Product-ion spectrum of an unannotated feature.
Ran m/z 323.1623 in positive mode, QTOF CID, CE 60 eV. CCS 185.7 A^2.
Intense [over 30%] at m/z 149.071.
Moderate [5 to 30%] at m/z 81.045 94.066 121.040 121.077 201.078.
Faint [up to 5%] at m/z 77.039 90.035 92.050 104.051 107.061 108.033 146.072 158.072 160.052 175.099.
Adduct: [M+H]+
Formula: C17H18N6O
Rdbe: 12
Smiles: Cn1cnnc1-c1cccc(NC(=O)c2cnn3c2CCCC3)c1
